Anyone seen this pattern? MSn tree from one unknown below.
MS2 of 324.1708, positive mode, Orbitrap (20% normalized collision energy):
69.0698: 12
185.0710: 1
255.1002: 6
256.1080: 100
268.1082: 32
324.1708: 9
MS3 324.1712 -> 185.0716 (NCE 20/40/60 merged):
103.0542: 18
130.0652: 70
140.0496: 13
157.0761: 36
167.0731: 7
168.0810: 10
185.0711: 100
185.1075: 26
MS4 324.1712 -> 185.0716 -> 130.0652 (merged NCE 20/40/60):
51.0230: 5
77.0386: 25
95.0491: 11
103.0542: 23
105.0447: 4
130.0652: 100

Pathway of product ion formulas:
C19H22N3O2+ -(C8H13NO)-> C11H9N2O+ -(C2HNO)-> C9H8N+
{"adduct": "[M+H]+", "formula": "C19H21N3O2", "class": "Amino acids, peptides, and analogues", "smiles": "C=CC(C)(C)c1[nH]c2ccccc2c1C=C1NC(=O)C(C)NC1=O", "name": "neoechinulin A", "reported_from": "Aspergillus ruber, Aspergillus amstelodami, Aspergillus stellatus, among others"}
